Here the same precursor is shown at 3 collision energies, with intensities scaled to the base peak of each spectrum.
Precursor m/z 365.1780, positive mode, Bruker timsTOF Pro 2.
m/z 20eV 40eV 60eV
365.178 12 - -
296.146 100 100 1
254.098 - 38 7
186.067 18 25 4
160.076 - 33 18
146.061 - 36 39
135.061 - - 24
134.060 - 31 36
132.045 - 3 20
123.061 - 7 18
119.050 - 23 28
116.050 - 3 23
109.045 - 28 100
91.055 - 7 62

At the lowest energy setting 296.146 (C19H19FNO+) is the base peak; at the highest, 109.045 (C7H6F+) is.
{"adduct": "[M+H]+", "fragments": "296.146 C19H19FNO+; 254.098 C16H13FNO+; 186.067 C10H8N3O+; 160.076 C10H10NO+; 146.061 C9H8NO+; 135.061 C9H8F+; 134.060 C8H8NO+; 132.045 C8H6NO+", "formula": "C21H21FN4O", "smiles": "CC1CC(c2ccc(F)cc2)CN1C(=O)c1ccccc1Cn1cncn1"}
